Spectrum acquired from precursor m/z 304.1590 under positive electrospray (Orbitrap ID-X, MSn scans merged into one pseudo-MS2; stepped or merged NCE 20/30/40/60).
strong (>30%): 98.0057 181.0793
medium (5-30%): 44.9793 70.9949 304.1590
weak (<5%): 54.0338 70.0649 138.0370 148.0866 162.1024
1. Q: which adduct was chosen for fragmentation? [M+H]+
2. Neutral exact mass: 303.1518
3. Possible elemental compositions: C15H21N5S (-0.1 ppm), C9H20F3N5O3 (-0.3 ppm), C13H23FN3O2P (+1.8 ppm), C11H24ClF2N3O2 (-2.6 ppm), C12H22FN5OS (-3.9 ppm); 11 CHNOPSFCl formulas within 5 ppm
4. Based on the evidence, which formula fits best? C15H21N5S
5. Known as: N,5-dimethyl-N-{1-[(1,3-thiazol-5-yl)methyl]piperidin-3-yl}pyrimidin-2-amine
6. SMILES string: N(C)(c1ncc(C)cn1)C1CCCN(Cc2cncs2)C1
